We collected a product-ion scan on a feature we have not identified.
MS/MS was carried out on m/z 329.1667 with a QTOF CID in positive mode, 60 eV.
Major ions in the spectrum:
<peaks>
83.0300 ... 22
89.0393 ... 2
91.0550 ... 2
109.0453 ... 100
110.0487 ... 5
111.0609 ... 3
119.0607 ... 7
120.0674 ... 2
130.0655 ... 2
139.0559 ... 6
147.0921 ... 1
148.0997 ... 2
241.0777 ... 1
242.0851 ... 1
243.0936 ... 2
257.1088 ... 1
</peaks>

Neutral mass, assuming [M+H]+: 329.1667 - 1.0073 = 328.1594 Da.
Got 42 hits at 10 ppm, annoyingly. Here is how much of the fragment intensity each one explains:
C16H22F2N2O3 -1.3 ppm, 97%
C19H21FN2O2 +2.2 ppm, 100%
C14H22ClFN6 +4.8 ppm, 100%
C12H18F2N8O +6.9 ppm, 100%
Candidates C19H21FN2O2 and C14H22ClFN6 share identical fragment coverage; final call C19H21FN2O2 (+2.2 ppm, RDBE 10).
With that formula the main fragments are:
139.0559 C8H8FO+, loss of C11H14N2O
119.0607 C7H7N2+, loss of C12H15FO2
109.0453 C7H6F+, loss of C12H16N2O2; fluorobenzyl
83.0300 C5H4F+, loss of C14H18N2O2
Fragmentation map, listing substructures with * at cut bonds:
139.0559 *Cc1cc(F)ccc1OC
109.0453 *Cc1cc(F)ccc1*
The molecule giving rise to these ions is COc1ccc(F)cc1CN1CCCN(C(C)=O)c2ccccc21 (C19H21FN2O2).
